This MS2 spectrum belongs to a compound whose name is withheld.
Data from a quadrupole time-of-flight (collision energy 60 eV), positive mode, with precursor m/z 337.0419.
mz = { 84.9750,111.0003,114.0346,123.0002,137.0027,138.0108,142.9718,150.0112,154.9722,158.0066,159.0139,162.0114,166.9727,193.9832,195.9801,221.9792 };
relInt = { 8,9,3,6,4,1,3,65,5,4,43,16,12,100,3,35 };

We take [M+H]+, so the intact neutral weighs 337.0419 - 1.0073 = 336.0346 Da.
Against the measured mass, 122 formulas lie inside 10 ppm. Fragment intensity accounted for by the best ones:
C12H14ClFN2O4S -0.2 ppm, 98%
C11H14FN2O5PS +0.3 ppm, 99%
C13H12N4O3S2 -1.4 ppm, 100%
C10H10F2N4O5S +1.9 ppm, 99%
C15H13ClN2O3S +3.2 ppm, 100%
In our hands C15H13ClN2O3S and C13H12N4O3S2 covered the product ions equally; we went with C15H13ClN2O3S (+3.2 ppm, RDBE 10).
Interpreting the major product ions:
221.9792 C10H5ClNOS+, loss of C5H9NO2
193.9832 C9H5ClNS+, loss of C6H9NO3
159.0139 C9H5NS+, loss of C6H9ClNO3
158.0066 C9H4NS+, loss of C6H10ClNO3
111.0003 C6H4Cl+, loss of C9H10N2O3S
Result: 1-[2-(2-chlorophenyl)-1,3-thiazole-4-carbonyl]pyrrolidine-3-carboxylic acid | C15H13ClN2O3S | O=C(O)C1CCN(C(=O)c2csc(-c3ccccc3Cl)n2)C1
